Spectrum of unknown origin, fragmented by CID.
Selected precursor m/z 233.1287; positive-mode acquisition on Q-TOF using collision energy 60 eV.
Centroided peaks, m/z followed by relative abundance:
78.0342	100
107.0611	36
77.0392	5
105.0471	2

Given [M+H-H2O]+, one obtains M = 233.1287 + 17.0033 = 250.1320 Da.
For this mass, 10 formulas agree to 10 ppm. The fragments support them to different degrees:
C13H18N2O3 +1.0 ppm, 98%
C10H19FN2O4 -3.6 ppm, 30%
C7H19N6O2P +5.1 ppm, 100%
C11H23O4P -5.6 ppm, 27%
Tied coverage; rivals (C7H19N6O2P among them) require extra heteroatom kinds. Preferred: C13H18N2O3, +1.0 ppm, RDBE 6.
Fragment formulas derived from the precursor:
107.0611 C6H7N2+, loss of C7H10O2
78.0342 C5H4N+, loss of C8H13NO2
77.0392 C6H5+, loss of C7H12N2O2
Bond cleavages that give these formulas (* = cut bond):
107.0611 *CNc1ccccn1
78.0342 *c1ccccn1
This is 2-(oxan-4-yl)-3-[(pyridin-2-yl)amino]propanoic acid (C13H18N2O3): O=C(O)C(CNc1ccccn1)C1CCOCC1
